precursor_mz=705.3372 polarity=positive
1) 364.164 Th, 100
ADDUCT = [2M+Na]+
FORMULA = C19H23N3O3
PRECURSOR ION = C38H46N6NaO6+
FRAGMENTS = 364.164 C19H23N3NaO3+
RDBE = 10
INSTRUMENT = Bruker timsTOF Pro 2
COLLISION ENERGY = 20 eV
CCS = 258.4
